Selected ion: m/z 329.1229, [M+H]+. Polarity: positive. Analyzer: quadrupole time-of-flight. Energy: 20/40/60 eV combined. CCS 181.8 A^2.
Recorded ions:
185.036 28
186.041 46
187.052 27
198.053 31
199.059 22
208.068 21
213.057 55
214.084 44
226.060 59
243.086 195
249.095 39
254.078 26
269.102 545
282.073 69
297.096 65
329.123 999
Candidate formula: C14H15F3N4O2
Identify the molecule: 2-methoxy-N-[3-(5-methyl-1H-1,2,4-triazol-3-yl)-5-(trifluoromethyl)phenyl]propanamide
Suggested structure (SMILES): COC(C)C(=O)Nc1cc(-c2n[nH]c(C)n2)cc(C(F)(F)F)c1
